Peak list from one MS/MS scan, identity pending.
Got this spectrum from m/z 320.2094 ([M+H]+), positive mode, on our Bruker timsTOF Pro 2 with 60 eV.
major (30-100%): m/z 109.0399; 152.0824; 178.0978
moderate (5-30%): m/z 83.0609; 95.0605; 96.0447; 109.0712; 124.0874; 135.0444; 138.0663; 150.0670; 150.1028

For [M+H]+ the neutral molecule weighs 320.2094 - 1.0073 = 319.2021.
We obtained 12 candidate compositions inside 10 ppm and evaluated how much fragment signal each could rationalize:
C16H25N5O2 +4.1 ppm, 100%
C11H26ClN9 +6.7 ppm, 93%
C11H23F2N9 -7.3 ppm, 93%
Going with C16H25N5O2 here - most fragments fit it, +4.1 ppm off, RDBE 7.
Key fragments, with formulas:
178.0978 C9H12N3O+, loss of C7H14N2O
152.0824 C7H10N3O+, loss of C9H16N2O
109.0399 C5H5N2O+, loss of C11H21N3O
96.0447 C5H6NO+, loss of C11H20N4O
95.0605 C5H7N2+, loss of C11H19N3O2
Substructure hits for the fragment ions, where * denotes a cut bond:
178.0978 *CCN(CC*)c1nccc(OC)n1
109.0399 *c1nccc(OC)n1
95.0605 *CN1CCN(*)CC1
Our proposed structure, COc1ccnc(N2CCN(CC(=O)NCC3CCC3)CC2)n1, matches the formula C16H25N5O2.
